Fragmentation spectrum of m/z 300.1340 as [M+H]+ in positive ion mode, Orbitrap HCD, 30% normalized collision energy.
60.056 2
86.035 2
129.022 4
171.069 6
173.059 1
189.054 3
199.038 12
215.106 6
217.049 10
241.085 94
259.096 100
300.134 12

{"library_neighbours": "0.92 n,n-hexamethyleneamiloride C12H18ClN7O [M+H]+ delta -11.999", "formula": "C11H18ClN7O", "rdbe": "6", "class": "Organoheterocyclic compounds > Diazines > Pyrazines", "groups": "guanidine, aryl chloride", "smiles": "CCN(c1nc(N)c(C(=O)N=C(N)N)nc1Cl)C(C)C", "name": "EIPA"}
